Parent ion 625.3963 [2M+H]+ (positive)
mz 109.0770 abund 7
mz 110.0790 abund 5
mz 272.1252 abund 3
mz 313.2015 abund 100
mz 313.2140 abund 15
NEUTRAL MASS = 312.1950
FORMULA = C18H24N4O
FRAGMENTS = 313.2015 C18H25N4O+, 109.0770 C6H9N2+
RDBE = 9
SMILES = CCn1nccc1CNCC1CC(=O)N(C)C1c1ccccc1
INSTRUMENT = Bruker timsTOF Pro 2
COLLISION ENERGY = 20 eV
CCS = 249.2
